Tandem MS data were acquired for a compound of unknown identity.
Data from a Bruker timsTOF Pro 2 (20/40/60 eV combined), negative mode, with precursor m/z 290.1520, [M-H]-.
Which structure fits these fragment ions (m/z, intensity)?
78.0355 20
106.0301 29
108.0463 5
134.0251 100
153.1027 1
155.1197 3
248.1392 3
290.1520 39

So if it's [M-H]-, the molecule itself is 290.1520 + 1.0073 = 291.1593 Da.
Mass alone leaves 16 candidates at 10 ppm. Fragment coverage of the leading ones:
C15H21N3O3 +3.4 ppm, 97%
C10H22ClN7O +6.3 ppm, 80%
C8H18FN9O2 +8.7 ppm, 38%
Given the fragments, C15H21N3O3 is the most plausible formula (+3.4 ppm; RDBE 7).
Peak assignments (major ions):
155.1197 C8H15N2O-, loss of C7H5NO2
134.0251 C7H4NO2-, loss of C8H16N2O
108.0463 C6H6NO-, loss of C9H14N2O2
106.0301 C6H4NO-, loss of C9H16N2O2
78.0355 C5H4N-, loss of C10H16N2O3
Fragment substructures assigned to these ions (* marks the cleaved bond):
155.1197 *N1CCCCC1CNC(C)=O
134.0251 *C(=O)Cc1ccc(O)cn1
108.0463 *Cc1ccc(O)cn1
106.0301 *Cc1ccc(O)cn1
Identified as N-({1-[2-(5-hydroxypyridin-2-yl)acetyl]piperidin-2-yl}methyl)acetamide (C15H21N3O3); SMILES: C(C(=O)N1CCCCC1CNC(C)=O)c1ccc(O)cn1
